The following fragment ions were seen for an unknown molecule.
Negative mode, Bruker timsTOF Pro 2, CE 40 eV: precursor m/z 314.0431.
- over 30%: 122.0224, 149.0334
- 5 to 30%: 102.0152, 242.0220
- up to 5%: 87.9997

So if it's [M-H]-, the molecule itself is 314.0431 + 1.0073 = 315.0504 Da.
Elemental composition C9H12F3N3O4S (+1.0 ppm, RDBE 4), picked from 72 formulas within 10 ppm.
Taking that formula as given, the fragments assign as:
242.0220 C6H7F3N3O2S-, loss of C3H4O2
149.0334 C5H4F3N2-, loss of C4H7NO4S
Structural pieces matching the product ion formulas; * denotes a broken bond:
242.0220 *N(C)S(=O)(=O)c1c(C(F)(F)F)cnn1C
149.0334 *c1c(C(F)(F)F)cnn1C
Hence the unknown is C(=O)(O)C(C)N(C)S(=O)(=O)c1c(C(F)(F)F)cnn1C, corresponding to C9H12F3N3O4S.
